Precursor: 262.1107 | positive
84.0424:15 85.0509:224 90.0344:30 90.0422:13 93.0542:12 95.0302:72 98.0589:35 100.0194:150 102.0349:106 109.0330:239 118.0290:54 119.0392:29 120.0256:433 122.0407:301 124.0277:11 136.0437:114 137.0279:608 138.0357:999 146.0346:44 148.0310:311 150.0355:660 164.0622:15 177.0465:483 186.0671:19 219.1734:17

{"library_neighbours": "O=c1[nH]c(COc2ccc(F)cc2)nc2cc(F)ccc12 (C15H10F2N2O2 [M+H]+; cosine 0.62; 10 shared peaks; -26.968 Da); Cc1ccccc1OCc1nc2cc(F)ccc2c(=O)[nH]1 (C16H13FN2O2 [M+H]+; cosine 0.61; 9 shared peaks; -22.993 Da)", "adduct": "[M+H]+", "formula": "C12H12FN5O", "rdbe": "9", "groups": "nitrile; benzene ring; aryl fluoride", "smiles": "CCCn1nnnc1COc1ccc(C#N)c(F)c1", "instrument": "Bruker timsTOF Pro 2", "collision_energy": "40 eV", "ccs": "166.4"}
